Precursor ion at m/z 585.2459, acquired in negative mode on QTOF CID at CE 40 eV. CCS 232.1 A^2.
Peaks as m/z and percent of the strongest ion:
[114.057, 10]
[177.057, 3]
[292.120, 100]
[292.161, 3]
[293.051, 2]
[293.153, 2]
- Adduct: [2M-H]-
- Molecular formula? C15H19NO5
- Main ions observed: 292.120 C15H18NO5-; 177.057 C10H9O3-; 114.057 C5H8NO2-
- Output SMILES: COc1ccc(C(CC(=O)O)NC(=O)C2CCCO2)cc1
